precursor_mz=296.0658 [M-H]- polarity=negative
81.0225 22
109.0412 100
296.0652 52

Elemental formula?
C13H10F3N3O2
Ring/double-bond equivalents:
9
Please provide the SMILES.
O=C(Cn1ncccc1=O)Nc1ccc(C(F)(F)F)cc1
Which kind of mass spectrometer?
Bruker timsTOF Pro 2
CE:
20 eV
Collision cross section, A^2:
163.6
